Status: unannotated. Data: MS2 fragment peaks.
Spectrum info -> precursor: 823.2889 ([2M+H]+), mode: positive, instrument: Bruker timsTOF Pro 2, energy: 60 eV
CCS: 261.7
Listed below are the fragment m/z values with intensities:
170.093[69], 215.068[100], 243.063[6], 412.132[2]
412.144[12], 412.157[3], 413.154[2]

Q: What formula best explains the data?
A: C19H20F3N3O4
Q: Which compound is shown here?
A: 7-{3-[4-(trifluoromethoxy)phenyl]cyclobutanecarbonyl}-1,3,7-triazaspiro[4.5]decane-2,4-dione
Q: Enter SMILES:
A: O=C1NC(=O)C2(CCCN(C(=O)C3CC(c4ccc(OC(F)(F)F)cc4)C3)C2)N1
